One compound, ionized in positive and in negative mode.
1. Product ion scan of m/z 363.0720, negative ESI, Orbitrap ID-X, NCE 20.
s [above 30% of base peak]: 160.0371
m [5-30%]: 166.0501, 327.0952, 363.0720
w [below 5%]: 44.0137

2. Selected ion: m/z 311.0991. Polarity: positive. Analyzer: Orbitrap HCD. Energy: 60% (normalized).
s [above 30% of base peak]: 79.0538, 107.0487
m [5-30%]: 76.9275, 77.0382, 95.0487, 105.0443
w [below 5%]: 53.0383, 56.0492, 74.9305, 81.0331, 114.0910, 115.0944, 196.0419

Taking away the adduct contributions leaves 328.1026 from 363.0720 as [M+Cl]-, 328.1024 from 311.0991 as [M+H-H2O]+.
Q: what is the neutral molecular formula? C15H15F3N2O3. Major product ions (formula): from the [M+Cl]- precursor, 327.0952 C15H14F3N2O3-; 166.0501 C8H8NO3-; 160.0371 C7H5F3N-. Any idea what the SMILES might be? O=C(NCCC(O)c1ccco1)Nc1ccc(C(F)(F)F)cc1.
